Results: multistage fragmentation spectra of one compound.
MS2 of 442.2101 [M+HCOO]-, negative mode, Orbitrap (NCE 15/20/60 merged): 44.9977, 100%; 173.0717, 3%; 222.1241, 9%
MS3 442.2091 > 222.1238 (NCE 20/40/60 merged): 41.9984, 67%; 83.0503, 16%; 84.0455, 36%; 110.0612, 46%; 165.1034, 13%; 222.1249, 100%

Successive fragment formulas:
C22H28N5O5- -(C11H12N2O3)-> C11H16N3O2-
- Which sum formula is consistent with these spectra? C21H27N5O3
- Which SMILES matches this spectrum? CC(CNC(=O)N1CCC(NC(=O)C2CC2)CC1)c1nc(-c2ccccc2)no1
